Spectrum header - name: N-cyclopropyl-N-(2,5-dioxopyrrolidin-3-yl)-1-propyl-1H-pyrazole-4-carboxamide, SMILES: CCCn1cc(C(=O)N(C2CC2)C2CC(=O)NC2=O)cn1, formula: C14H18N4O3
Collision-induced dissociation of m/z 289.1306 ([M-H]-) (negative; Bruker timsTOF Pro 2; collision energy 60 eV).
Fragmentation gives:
{"mz": [96.008,98.024,108.045,109.077,133.027,134.036,146.037,153.066,162.030,173.023], "intensity": [44,6,7,43,8,3,8,6,100,5], "ann": ["C4H2NO2-","C4H4NO2-","C6H6NO-","C6H9N2-","","","C7H4N3O-","C7H9N2O2-","",""]}
CCS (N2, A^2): 171.4
